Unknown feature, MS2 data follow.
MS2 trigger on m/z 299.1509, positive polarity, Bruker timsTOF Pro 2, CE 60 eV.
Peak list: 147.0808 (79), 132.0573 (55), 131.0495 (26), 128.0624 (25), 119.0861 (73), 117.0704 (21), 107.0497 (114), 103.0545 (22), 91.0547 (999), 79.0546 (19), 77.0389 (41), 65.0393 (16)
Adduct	[M+H]+
Formula	C16H18N4O2
Smiles	CC1(C(=O)Nc2nncn2C2CC2)CCOc2ccccc21
